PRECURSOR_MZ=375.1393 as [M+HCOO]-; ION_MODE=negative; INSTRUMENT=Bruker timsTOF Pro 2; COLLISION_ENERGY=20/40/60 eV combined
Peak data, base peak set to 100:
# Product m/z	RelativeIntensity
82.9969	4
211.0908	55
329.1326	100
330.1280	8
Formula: C18H22N2O2S
Fragments: 329.1326 C18H21N2O2S-; 211.0908 C10H15N2OS-; 82.9969 C4H3S-
Smiles: CCCC(NC(=O)Cc1ccccc1)C(=O)NCc1cccs1
